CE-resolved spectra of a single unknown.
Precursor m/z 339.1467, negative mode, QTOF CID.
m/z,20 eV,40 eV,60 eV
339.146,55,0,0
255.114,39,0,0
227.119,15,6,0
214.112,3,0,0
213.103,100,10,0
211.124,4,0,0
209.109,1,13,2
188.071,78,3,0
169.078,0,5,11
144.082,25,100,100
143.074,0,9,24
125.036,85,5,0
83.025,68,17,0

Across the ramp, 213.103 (C13H13N2O-) is the base peak at the low end and 144.082 (C10H10N-) at the high end.
In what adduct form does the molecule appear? [M-H]-. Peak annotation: 255.114 C15H15N2O2-, 227.119 C14H15N2O-, 213.103 C13H13N2O-, 209.109 C14H13N2-, 169.078 C11H9N2-, 144.082 C10H10N-, 143.074 C10H9N-, 125.036 C5H5N2O2-. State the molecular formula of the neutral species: C18H20N4O3. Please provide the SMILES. Cc1cc(C)c2cc(C(=O)N3CCOC(c4nnc(C)o4)C3)[nH]c2c1.
